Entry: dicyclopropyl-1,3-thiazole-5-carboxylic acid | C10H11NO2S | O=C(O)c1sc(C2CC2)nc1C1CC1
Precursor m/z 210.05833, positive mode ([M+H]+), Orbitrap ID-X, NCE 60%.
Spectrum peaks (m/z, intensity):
(164.05269; 0.03)|(149.02916; 0.05)|(131.07268; 0.04)|(130.06493; 0.13)|(98.00565; 0.04)|(97.01037; 1.00)|(93.03327; 0.04)|(85.01036; 0.28)|(84.00255; 0.04)|(82.06484; 0.03)|(81.03323; 0.05)|(70.99471; 0.11)|(68.97905; 0.27)|(68.04919; 0.18)|(65.03831; 0.31)|(58.99479; 0.11)|(55.05400; 0.06)|(53.03838; 0.63)|(44.97920; 0.31)|(43.01770; 0.08)
